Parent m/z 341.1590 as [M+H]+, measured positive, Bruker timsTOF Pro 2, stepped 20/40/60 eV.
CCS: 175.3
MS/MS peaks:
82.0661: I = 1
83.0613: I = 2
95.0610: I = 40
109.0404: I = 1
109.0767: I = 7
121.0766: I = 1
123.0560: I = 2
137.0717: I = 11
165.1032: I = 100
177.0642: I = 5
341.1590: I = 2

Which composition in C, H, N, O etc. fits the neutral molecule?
C16H19F3N4O
Which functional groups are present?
secondary amine; pyridine; pyrazole; trifluoromethyl
Connectivity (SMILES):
Cn1cc(C2OCCCC2NCc2ncccc2C(F)(F)F)cn1
